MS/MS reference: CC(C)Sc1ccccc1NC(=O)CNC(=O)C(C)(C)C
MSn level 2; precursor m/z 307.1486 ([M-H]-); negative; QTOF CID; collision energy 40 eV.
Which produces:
**+++, > 30 %** 123.0149 [C6H5NS-],124.0227 [C6H6NS-],150.0022 [C7H4NOS-]
**++, 5–30 %** 134.0073 [C7H4NS-],140.0719 [C7H10NO2-]
**+, ≤ 5 %** 166.0688 [C9H12NS-],247.0908 [C13H15N2OS-]
Collision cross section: 177.0
